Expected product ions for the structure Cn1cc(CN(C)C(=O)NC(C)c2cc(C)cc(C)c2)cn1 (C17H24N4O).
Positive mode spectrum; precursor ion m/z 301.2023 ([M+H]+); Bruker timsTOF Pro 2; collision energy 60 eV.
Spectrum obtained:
# 30-100%
83.0613; 91.0550; 95.0609; 105.0704; 115.0548; 117.0703; 118.0778; 131.0861; 133.1016
# 5-30%
77.0393; 79.0550; 103.0548
